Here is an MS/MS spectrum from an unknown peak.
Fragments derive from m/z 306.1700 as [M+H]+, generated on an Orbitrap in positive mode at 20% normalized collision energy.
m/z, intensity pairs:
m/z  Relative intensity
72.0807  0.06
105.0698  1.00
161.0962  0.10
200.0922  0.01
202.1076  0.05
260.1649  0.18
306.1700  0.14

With [M+H]+ as the ion type, we get M = 306.1700 - 1.0073 = 305.1627.
For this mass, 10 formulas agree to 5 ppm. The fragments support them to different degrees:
C17H23NO4 +0.1 ppm, 100%
C15H25F2NOS +0.8 ppm, 79%
C10H23N7O2S -2.2 ppm, 89%
m/z 161.0962 unexplained by C10H23N7O2S; explained by C17H23NO4 as C11H13O+.
Fragments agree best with C17H23NO4, which has 7 rings plus double bonds and a +0.1 ppm error.
Working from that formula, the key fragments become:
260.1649 C16H22NO2+, loss of formic acid (or H2O + CO) (CH2O2)
202.1076 C9H16NO4+, loss of C8H8
161.0962 C11H13O+, loss of C6H11NO3
105.0698 C8H9+, loss of C9H15NO4
72.0807 C4H10N+, loss of C13H14O4
Assign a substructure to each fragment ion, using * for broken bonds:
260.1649 *C1CCC(C(=O)N(CCC)Cc2ccc(C)cc2)O1
202.1076 *N(CCC)C(=O)C1CCC(C(=O)O)O1
105.0698 *Cc1ccc(C)cc1
72.0807 *CN(*)CCC
The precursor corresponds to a C17H23NO4 species with structure CCCN(Cc1ccc(C)cc1)C(=O)C1CCC(C(=O)O)O1.
